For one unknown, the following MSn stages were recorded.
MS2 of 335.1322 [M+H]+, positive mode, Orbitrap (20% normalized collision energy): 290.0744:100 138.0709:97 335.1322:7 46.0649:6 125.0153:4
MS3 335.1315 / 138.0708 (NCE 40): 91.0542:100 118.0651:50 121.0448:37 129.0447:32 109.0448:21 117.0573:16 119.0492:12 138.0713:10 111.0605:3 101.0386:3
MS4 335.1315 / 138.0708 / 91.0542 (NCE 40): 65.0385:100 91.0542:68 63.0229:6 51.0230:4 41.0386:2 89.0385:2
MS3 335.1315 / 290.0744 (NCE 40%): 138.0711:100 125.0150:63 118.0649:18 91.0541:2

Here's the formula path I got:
C18H21ClFN2O+, minus C10H12ClNO gives C8H9FN+, minus CH2FN gives C7H7+
C18H21ClFN2O+, minus C2H7N gives C16H14ClFNO+
Elemental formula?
C18H20ClFN2O
Give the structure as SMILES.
c1(CC(=O)NCC(c2ccc(F)cc2)N(C)C)ccc(Cl)cc1
